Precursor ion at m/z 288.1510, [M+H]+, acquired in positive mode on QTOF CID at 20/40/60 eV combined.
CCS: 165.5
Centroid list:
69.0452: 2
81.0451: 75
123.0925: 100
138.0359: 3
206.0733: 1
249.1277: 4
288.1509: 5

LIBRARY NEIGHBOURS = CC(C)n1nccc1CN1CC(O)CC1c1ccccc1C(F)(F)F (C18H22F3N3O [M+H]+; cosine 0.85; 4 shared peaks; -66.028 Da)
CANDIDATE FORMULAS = C16H18FN3O (+1.2 ppm), C11H18F5N3 (+5.7 ppm), C10H20F3N3O3 (-6.8 ppm); 17 CHNOPSFCl formulas within 10 ppm
FORMULA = C16H18FN3O
PRECURSOR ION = C16H19FN3O+
SMILES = C#CCOc1cc(F)ccc1NCc1nccn1C(C)C
